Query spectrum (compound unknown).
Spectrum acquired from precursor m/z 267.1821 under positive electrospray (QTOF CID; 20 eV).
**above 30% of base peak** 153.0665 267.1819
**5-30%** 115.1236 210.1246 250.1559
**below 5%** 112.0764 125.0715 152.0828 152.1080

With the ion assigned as [M+H]+, the free molecule has mass 267.1821 - 1.0073 = 266.1748.
Exam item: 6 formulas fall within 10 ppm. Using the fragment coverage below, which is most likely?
C13H22N4O2 +2.1 ppm, 100%
C10H23FN4O3 -2.2 ppm, 17%
C8H23ClN8 +5.3 ppm, 31%
C13H22N4O2 accounts for m/z 152.1080 as C9H14NO+, something the runner-up C8H23ClN8 cannot do.
Top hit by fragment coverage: C13H22N4O2 [+2.1 ppm, RDBE 5]
Given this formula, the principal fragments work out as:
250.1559 C13H20N3O2+, loss of ammonia (H3N)
210.1246 C10H16N3O2+, loss of C3H7N
153.0665 C7H9N2O2+, loss of C6H14N2
125.0715 C6H9N2O+, loss of C7H14N2O
115.1236 C6H15N2+, loss of C7H8N2O2
Likely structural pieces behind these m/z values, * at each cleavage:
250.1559 *C(C)CN(CC(*)C)C(=O)CCCc1nc(C)no1
153.0665 *C(=O)CCCc1nc(C)no1
125.0715 *CCCc1nc(C)no1
115.1236 *N1CC(C)NC(C)C1
The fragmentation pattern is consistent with Cc1noc(CCCC(=O)N2CC(C)NC(C)C2)n1, formula C13H22N4O2.
This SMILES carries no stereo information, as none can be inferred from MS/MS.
